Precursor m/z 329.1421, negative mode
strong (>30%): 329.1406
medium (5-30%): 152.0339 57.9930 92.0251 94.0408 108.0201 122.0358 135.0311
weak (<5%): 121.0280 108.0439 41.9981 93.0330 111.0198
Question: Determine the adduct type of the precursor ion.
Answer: [M-H]-
Question: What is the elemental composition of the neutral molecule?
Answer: C17H19FN4O2
Question: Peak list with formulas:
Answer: 152.0339 C5H4N4O2-; 135.0311 C5H3N4O-; 122.0358 C5H4N3O-; 121.0280 C5H3N3O-; 108.0201 C4H2N3O-; 94.0408 C4H4N3-; 92.0251 C4H2N3-; 57.9930 CNO2-
Question: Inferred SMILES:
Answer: O=C(NO)c1cnc(NC2(c3cccc(F)c3)CCCCC2)nc1
Question: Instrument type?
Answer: Orbitrap ID-X
Question: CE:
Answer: stepped or merged NCE 20/45/60
